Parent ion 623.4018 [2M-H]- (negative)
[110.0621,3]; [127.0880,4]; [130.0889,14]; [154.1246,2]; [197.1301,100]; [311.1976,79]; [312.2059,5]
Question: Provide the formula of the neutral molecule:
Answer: C16H28N2O4
Question: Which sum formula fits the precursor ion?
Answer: C32H55N4O8-
Question: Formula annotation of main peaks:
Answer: 311.1976 C16H27N2O4-; 197.1301 C10H17N2O2-; 130.0889 C6H12NO2-; 127.0880 C6H11N2O-; 110.0621 C6H8NO-
Question: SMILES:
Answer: CCC(C)(CC(=O)O)NC(=O)C1CCN(C(=O)C(C)C)CC1
Question: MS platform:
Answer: Bruker timsTOF Pro 2
Question: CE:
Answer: 60 eV
Question: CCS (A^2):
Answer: 257.3
